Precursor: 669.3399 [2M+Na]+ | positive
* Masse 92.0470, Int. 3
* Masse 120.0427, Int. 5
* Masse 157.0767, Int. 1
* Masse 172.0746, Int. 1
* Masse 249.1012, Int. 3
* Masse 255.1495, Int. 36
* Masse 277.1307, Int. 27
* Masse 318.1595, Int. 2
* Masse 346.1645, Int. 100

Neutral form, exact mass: 323.1746
Give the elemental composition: C18H21N5O
Main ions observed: 346.1645 C18H21N5NaO+, 277.1307 C16H18N2NaO+, 255.1495 C16H19N2O+
Assigned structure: c12ccccc1c(C(=O)N1CCCC1Cn1ccnn1)cn2CC
MS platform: Bruker timsTOF Pro 2
Energy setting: 60 eV
Collision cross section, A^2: 251.8
